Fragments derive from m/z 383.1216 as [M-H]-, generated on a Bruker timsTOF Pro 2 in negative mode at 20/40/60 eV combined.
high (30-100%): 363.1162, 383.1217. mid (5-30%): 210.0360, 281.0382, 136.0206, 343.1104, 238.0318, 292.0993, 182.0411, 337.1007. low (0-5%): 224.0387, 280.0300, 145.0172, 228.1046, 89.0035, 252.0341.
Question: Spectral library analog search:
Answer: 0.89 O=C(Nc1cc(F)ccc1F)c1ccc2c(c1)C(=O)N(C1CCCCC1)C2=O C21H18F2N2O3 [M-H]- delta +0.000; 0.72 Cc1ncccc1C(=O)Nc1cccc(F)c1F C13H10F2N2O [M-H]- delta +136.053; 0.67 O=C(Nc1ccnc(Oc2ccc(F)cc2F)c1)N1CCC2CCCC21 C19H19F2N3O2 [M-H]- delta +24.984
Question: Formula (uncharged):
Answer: C21H18F2N2O3
Question: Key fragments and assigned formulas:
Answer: 363.1162 C21H16FN2O3-; 343.1104 C21H15N2O3-; 337.1007 C19H14FN2O3-; 281.0382 C15H6FN2O3-; 280.0300 C15H5FN2O3-; 210.0360 C13H5FNO-; 182.0411 C12H5FN-; 136.0206 C7H3FNO-
Question: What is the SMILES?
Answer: O=C(Nc1ccc(F)cc1F)c1ccc2c(c1)C(=O)N(C1CCCCC1)C2=O
Question: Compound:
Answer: 2-cyclohexyl-N-(2,4-difluorophenyl)-1,3-dioxo-2,3-dihydro-1H-isoindole-5-carboxamide
